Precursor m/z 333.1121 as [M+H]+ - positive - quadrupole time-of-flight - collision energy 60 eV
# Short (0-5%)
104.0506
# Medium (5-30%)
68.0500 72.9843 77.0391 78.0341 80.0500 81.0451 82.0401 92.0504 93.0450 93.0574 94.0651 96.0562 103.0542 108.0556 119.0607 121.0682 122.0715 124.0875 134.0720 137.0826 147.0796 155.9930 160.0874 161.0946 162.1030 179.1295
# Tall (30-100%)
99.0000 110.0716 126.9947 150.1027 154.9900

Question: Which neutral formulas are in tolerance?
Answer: C16H17ClN4O2 (+2.5 ppm), C19H15F3O2 (+7.3 ppm), C13H21ClN4O2S (-7.7 ppm); 82 CHNOPSFCl formulas within 10 ppm
Question: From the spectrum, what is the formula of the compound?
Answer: C16H17ClN4O2
Question: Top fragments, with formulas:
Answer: 154.9900 C7H4ClO2+, 126.9947 C6H4ClO+, 99.0000 C5H4Cl+
Question: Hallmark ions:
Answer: 77.0391 = phenyl
Question: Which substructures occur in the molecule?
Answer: amide; phenol; benzene ring; aryl chloride
Question: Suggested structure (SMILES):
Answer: O=C(NCc1nnc(C2CC2)n1C1CC1)c1cc(Cl)ccc1O
Question: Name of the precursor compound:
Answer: 5-chloro-N-[(4,5-dicyclopropyl-4H-1,2,4-triazol-3-yl)methyl]-2-hydroxybenzamide
